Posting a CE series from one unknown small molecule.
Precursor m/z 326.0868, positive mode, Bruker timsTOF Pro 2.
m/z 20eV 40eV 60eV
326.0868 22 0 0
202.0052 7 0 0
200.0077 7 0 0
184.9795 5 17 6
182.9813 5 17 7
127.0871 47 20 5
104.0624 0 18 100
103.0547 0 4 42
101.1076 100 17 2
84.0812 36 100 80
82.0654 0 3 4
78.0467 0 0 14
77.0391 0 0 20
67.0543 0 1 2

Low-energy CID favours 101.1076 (C5H13N2+), whereas high-energy CID favours 104.0624 (C8H8+).
Name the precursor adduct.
[M+H]+
Provide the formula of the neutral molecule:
C14H20BrN3O
Suggested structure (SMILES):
C1CNCCC1NC(=O)NC(C)c1ccccc1Br
